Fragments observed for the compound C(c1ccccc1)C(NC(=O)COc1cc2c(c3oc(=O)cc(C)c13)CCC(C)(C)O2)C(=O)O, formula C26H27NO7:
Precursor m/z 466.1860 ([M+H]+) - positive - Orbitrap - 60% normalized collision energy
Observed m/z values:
91.0539, 0.05; 103.0540, 0.02; 105.0696, 0.04; 115.0540, 0.04; 117.0571, 0.03; 120.0805, 0.12; 130.0649, 0.14; 132.0806, 1.00; 177.0546, 0.03; 189.0547, 0.04; 205.0497, 0.19; 217.0498, 0.10; 245.0449, 0.06
